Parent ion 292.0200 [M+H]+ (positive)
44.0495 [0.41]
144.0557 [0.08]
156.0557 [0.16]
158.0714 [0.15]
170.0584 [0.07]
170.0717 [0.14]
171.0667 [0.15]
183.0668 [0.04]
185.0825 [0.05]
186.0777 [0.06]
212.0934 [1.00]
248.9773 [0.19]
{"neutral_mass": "291.0120", "formula": "C11H10BrN5", "neutral_losses": "BrH (hydrogen bromide) to 212.0934", "class": "Diazanaphthalenes / Benzodiazines", "name": "brimonidine", "smiles": "C1CN=C(Nc2ccc3nccnc3c2Br)N1", "instrument": "Orbitrap ID-X", "collision_energy": "NCE 60"}
